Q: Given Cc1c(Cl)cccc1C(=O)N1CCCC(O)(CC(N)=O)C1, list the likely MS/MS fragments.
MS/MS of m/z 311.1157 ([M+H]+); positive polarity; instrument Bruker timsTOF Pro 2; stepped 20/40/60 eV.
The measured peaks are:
# Abundant (30-100%)
125.016 [C7H6Cl+] 153.011 [C8H6ClO+]
# Less abundant (5-30%)
89.039 [C7H5+] 141.103 [C7H13N2O+] 276.079 [C15H15ClNO2+] 293.105 [C15H18ClN2O2+] 311.116 [C15H20ClN2O3+]
Collision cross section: 167.7
